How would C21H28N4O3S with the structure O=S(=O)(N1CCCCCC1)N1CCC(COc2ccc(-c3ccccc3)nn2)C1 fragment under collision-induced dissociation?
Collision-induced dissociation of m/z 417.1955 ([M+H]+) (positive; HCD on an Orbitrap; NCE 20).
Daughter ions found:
79.021: 8
162.058: 2 "C6H12NO2S+"
191.085: 10 "C7H15N2O2S+"
245.132: 100 "C11H21N2O2S+"
280.010: 5
297.036: 6
318.091: 13 "C15H16N3O3S+"
339.083: 5
417.195: 28 "C21H29N4O3S+"
